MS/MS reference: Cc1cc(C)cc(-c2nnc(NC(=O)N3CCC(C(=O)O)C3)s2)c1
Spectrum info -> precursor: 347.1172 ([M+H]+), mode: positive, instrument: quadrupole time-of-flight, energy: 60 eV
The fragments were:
strong (>30%): 132.0811 105.0704
medium (5-30%): 232.0545 131.0730 69.0092 116.0500 130.0655 117.0578 79.0550 85.9702 103.0550 149.0423 164.0530 70.0658 77.0393
weak (<5%): 100.9806
